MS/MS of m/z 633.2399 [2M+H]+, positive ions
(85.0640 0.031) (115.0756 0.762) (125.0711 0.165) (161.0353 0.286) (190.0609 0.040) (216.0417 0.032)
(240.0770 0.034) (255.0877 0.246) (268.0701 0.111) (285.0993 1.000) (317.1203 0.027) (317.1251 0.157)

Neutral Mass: 316.1172
Formula: C15H16N4O4
Groups: methoxy; benzene ring; imidazole
Smiles: COC1(c2noc(-c3cccc4[nH]c(=O)[nH]c34)n2)CCOCC1
Instrument: Bruker timsTOF Pro 2
Collision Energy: 40 eV
Ccs: 239.8
